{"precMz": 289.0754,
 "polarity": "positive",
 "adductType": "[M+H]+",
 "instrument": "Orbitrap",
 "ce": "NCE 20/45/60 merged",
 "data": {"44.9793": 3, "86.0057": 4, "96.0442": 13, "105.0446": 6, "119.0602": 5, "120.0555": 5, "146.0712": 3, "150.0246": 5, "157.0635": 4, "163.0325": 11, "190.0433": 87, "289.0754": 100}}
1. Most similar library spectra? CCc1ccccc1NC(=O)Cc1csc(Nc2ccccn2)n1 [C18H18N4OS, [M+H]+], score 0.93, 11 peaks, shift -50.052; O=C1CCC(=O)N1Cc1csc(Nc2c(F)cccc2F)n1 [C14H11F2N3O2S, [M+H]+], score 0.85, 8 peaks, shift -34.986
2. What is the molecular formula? C13H12N4O2S
3. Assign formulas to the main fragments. 190.0433 C9H8N3S+, 150.0246 C7H6N2S+, 96.0442 C5H6NO+, 86.0057 C3H4NS+
4. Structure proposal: O=C1CCC(=O)N1Cc1csc(Nc2ccccn2)n1
